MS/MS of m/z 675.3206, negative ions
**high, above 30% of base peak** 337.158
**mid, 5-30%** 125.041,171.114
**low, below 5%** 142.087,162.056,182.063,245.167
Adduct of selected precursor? [2M-H]-
Monoisotopic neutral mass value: 338.1642
Neutral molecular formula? C17H23FN2O4
Identify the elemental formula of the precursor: C34H45F2N4O8-
RDBE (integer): 7
In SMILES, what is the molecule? Cc1ccc(F)c(OCC(=O)N2CCC(N(C)CC(=O)O)CC2)c1
Instrument: Bruker timsTOF Pro 2
Which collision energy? 60 eV
CCS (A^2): 253.1
